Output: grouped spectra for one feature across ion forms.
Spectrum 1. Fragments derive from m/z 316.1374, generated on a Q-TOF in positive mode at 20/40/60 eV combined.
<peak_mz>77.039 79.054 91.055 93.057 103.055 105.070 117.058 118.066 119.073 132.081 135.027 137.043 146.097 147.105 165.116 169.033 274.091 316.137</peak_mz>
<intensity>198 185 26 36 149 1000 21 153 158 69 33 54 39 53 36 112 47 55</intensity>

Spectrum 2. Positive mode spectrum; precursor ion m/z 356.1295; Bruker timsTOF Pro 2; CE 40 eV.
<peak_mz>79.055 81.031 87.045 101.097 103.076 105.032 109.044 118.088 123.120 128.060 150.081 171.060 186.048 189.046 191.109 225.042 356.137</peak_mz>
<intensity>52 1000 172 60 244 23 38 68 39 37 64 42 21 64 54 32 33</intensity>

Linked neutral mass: 333.1407 from 316.1374 as [M+H-H2O]+; 333.1403 from 356.1295 as [M+Na]+
formula	C18H23NO3S
fragments	from the [M+H-H2O]+ precursor, 119.073 C8H9N+; 118.066 C8H8N+; 105.070 C8H9+; 79.054 C6H7+; 77.039 C6H5+
smiles	CCC(O)CN(c1ccccc1)S(=O)(=O)c1cc(C)ccc1C
